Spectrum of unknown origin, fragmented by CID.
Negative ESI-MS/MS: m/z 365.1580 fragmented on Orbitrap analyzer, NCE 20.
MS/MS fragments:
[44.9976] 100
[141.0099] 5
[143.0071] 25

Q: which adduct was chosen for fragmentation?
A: [M+HCOO]-
Q: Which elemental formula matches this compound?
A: C14H20N6O3
Q: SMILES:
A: CCn1nnc2c(=O)n(CC(=O)N3CC(C)OC(C)C3)cnc21
